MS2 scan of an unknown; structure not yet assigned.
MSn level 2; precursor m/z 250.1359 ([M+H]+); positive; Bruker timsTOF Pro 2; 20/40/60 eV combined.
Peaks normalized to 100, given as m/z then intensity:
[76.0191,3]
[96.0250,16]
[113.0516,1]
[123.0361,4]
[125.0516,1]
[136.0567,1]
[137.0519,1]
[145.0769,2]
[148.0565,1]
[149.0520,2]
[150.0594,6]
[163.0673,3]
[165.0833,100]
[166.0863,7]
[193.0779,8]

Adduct [M+H]+ -> M = 250.1359 - 1.0073 = 249.1286 Da
Q: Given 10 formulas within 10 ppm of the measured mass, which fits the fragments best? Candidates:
C13H16FN3O +3.5 ppm, 96%
C13H19N3S -5.4 ppm, 3%
C16H15N3 +8.1 ppm, 8%
C8H16F5N3 +8.8 ppm, 5%
C6H13F2N9 +9.7 ppm, 86%
Formula C13H16FN3O matches the most product ion signal (+3.5 ppm, 7 rings plus double bonds).
Fragment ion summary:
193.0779 C10H10FN2O+, loss of C3H7N
165.0833 C9H10FN2+, loss of C4H7NO
150.0594 C8H7FN2+, loss of C5H10NO
123.0361 C6H4FN2+, loss of C7H13NO
96.0250 C5H3FN+, loss of C8H14N2O
Here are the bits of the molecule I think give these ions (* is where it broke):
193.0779 *C(=O)C1CCCN1c1ncccc1F
165.0833 *C1CCCN1c1ncccc1F
150.0594 *CCCN(*)c1ncccc1F
123.0361 *CN(*)c1ncccc1F
Result: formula C13H16FN3O, SMILES O=C(NC1CC1)C1CCCN1c1ncccc1F
